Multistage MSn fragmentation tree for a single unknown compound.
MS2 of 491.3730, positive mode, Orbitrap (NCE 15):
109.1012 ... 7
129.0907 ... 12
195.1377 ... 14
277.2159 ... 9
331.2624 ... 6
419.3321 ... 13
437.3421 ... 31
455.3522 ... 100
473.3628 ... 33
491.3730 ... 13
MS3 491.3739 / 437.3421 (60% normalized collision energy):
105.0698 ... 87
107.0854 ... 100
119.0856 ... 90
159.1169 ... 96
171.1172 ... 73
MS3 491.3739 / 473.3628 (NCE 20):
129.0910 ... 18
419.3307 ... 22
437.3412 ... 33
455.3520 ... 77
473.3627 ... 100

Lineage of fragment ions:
C30H51O5+, minus H6O3 gives C30H45O2+
C30H51O5+, minus H2O gives C30H49O4+
1. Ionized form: [M+H-H2O]+
2. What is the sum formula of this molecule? C30H52O6
3. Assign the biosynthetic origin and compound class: Terpenoids / Triterpenoids / Lanostane, Tirucallane and Euphane triterpenoids
4. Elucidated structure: CC(C)(O)C(O)CCC(CO)C1CCC2(C)C3=C(CC(O)C12C)C1(C)CC(O)C(O)C(C)(C)C1CC3
5. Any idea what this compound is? Fasciculol C
